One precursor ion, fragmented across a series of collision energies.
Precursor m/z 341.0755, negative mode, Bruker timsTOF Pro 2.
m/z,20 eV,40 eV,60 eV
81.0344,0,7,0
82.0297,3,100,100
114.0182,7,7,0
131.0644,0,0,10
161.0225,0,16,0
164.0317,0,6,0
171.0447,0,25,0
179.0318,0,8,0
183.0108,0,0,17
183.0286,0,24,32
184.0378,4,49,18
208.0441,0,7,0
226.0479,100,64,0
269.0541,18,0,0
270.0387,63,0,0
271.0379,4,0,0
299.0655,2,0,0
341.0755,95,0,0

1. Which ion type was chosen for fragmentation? [M-H]-
2. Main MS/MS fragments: 270.0387 C12H7F3NO3-; 269.0541 C12H8F3N2O2-; 184.0378 C9H5F3N-; 171.0447 C11H7O2-; 82.0297 C4H4NO-
3. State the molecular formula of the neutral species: C15H13F3N2O4
4. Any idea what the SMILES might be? Cc1onc(-c2ccc(C(F)(F)F)cc2)c1C(=O)OC(C)C(N)=O
5. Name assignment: 1-carbamoylethyl 5-methyl-3-[4-(trifluoromethyl)phenyl]-1,2-oxazole-4-carboxylate
